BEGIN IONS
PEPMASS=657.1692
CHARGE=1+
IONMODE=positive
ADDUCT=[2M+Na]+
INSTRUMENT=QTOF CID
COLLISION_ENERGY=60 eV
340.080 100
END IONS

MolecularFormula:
C14H17F2NO3S
